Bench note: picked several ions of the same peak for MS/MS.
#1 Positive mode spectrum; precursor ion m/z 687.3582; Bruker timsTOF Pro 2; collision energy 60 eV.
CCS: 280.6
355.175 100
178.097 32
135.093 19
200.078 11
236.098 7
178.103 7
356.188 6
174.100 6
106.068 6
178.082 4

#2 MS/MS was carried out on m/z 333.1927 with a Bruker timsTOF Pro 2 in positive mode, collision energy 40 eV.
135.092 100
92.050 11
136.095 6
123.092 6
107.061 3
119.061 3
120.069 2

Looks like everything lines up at 332.1845 from 687.3582 as [2M+Na]+; 332.1854 from 333.1927 as [M+H]+ neutral.
Provide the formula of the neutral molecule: C17H24N4O3
Fragmentation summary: from the [2M+Na]+ precursor, 355.175 C17H24N4NaO3+; 178.097 C9H12N3O+; 174.100 C8H13N3Na+; 135.093 C8H11N2+
What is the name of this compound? 5-[(tert-butoxy)methyl]-N-{[3-(dimethylamino)pyridin-2-yl]methyl}-1,2-oxazole-3-carboxamide
Please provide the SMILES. CN(C)c1cccnc1CNC(=O)c1cc(COC(C)(C)C)on1
